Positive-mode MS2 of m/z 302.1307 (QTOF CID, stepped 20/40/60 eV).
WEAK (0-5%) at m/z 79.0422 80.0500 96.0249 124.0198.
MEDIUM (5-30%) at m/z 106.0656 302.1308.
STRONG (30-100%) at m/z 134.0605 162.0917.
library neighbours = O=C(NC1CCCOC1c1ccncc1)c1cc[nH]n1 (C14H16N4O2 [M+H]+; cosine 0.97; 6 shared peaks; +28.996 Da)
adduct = [M+H]+
neutral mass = 301.1227
formula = C16H16FN3O2
fragments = 162.0917 C10H12NO+; 134.0605 C8H8NO+; 106.0656 C7H8N+
smiles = O=C(NC1CCCOC1c1ccncc1)c1ccncc1F
